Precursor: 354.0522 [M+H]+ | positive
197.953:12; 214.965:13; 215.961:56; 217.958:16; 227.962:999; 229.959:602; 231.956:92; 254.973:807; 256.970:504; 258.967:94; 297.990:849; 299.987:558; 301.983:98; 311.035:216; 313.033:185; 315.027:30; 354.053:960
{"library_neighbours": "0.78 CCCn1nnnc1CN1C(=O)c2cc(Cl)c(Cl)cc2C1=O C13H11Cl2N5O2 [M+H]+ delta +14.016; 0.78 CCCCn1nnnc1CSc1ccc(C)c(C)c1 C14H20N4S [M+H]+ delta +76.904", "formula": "C14H13Cl2N5O2", "groups": "imide, benzene ring, aryl chloride", "smiles": "CCCCn1nnnc1CN1C(=O)c2cc(Cl)c(Cl)cc2C1=O", "instrument": "Bruker timsTOF Pro 2", "collision_energy": "20 eV", "ccs": "178.5"}
